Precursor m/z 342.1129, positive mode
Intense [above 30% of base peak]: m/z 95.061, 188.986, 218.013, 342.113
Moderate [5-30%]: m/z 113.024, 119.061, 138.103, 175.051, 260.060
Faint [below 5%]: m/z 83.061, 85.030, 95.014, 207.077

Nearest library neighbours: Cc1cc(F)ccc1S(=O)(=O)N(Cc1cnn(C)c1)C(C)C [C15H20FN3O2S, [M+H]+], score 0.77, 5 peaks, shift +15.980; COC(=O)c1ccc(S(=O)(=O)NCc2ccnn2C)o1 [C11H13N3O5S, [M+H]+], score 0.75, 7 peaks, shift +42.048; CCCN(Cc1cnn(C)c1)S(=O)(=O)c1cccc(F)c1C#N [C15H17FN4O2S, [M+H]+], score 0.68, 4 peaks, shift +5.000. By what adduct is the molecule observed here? [M+H]+. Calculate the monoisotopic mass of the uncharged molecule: 341.1045. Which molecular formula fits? C14H19N3O5S. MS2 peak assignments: 218.013 C7H8NO5S+, 188.986 C6H5O5S+, 138.103 C7H12N3+, 113.024 C5H5O3+, 95.061 C5H7N2+. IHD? 7. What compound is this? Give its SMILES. COC(=O)c1ccc(S(=O)(=O)N(Cc2cnn(C)c2)C(C)C)o1. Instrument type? Bruker timsTOF Pro 2. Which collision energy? stepped 20/40/60 eV. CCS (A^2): 169.4.
